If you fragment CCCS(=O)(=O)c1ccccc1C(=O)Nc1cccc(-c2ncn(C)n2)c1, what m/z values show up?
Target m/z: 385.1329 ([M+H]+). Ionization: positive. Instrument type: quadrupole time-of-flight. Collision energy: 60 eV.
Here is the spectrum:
Product m/z	Relative	Ion
76.0312	5	C6H4+
77.0393	3	C6H5+
85.0115	4
97.0113	13	C5H5S+
104.0264	37
113.0064	10	C5H5OS+
120.0214	5
121.0296	9
125.0067	3	C6H5OS+
141.0013	7	C6H5O2S+
151.9930	9
168.9964	100	C7H5O3S+
